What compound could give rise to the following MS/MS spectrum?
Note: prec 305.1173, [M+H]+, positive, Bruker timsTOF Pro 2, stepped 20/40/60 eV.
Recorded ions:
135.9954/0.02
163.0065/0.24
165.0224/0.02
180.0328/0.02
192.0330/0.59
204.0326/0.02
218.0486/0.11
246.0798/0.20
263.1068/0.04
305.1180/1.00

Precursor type [M+H]+; M(neutral) = 305.1173 - 1.0073 = 304.1100 Da.
50 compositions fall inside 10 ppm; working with C15H17ClN4O (+3.1 ppm; RDBE 9).
With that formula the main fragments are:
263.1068 C13H16ClN4+, loss of ketene (C2H2O)
246.0798 C13H13ClN3+, loss of C2H5NO
218.0486 C11H9ClN3+, loss of C4H9NO
192.0330 C9H7ClN3+, loss of C6H11NO
163.0065 C8H4ClN2+, loss of C7H14N2O
Which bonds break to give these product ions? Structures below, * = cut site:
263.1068 *NC1CCN(c2ccc3cc(Cl)cnc3n2)CC1
246.0798 *C1CCN(c2ccc3cc(Cl)cnc3n2)CC1
163.0065 *c1ccc2cc(Cl)cnc2n1
Everything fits N-[1-(6-chloro-1,8-naphthyridin-2-yl)piperidin-4-yl]acetamide, C15H17ClN4O, SMILES c1c(Cl)cnc2nc(N3CCC(NC(C)=O)CC3)ccc12.
